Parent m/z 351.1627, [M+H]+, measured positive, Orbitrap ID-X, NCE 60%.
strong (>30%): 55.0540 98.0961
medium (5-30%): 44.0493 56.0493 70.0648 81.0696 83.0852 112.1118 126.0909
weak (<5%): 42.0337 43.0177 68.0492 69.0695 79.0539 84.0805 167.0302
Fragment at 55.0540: C4H7+. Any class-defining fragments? 84.0805 = tetrahydropyridinium (piperidine type). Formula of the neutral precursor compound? C17H20F2N4O2. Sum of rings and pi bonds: 9. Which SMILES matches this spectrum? CC1CCCCN1C(=O)Cn1cc(COc2cc(F)cc(F)c2)nn1.
